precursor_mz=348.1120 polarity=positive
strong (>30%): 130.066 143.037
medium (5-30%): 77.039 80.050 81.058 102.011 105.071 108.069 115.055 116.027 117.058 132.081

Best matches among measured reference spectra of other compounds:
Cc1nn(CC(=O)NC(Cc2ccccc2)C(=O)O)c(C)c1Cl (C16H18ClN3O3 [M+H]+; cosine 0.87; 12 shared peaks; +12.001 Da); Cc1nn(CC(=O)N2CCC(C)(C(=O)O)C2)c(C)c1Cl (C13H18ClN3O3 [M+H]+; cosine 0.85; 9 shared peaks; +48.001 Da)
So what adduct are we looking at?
[M+H]+
Neutral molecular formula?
C17H18ClN3O3
Major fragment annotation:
143.037 C6H8ClN2+; 132.081 C9H10N+; 130.066 C9H8N+; 80.050 C5H6N+; 77.039 C6H5+
What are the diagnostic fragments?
77.039 = phenyl
Detected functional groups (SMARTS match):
carboxylic acid; amide; benzene ring; pyrazole; aryl chloride
Connectivity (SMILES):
Cc1nn(CC(=O)N2Cc3ccccc3CC2C(=O)O)c(C)c1Cl
MS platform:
Bruker timsTOF Pro 2
Which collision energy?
60 eV
CCS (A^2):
179.2
